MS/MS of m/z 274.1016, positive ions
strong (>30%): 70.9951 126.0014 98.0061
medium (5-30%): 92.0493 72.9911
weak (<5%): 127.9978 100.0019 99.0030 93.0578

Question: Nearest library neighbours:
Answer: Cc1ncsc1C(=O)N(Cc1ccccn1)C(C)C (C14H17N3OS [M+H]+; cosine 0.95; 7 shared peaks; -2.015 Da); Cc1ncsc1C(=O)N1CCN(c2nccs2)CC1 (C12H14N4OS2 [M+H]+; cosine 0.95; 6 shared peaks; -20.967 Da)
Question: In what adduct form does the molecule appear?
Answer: [M+H]+
Question: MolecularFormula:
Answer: C14H15N3OS
Question: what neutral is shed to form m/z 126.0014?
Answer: C9H12N2
Question: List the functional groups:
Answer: amide, pyridine, thiazole
Question: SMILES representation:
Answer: Cc1ncsc1C(=O)N(Cc1ccccn1)C1CC1
Question: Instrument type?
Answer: Bruker timsTOF Pro 2
Question: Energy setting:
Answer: 60 eV
Question: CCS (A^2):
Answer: 158.7
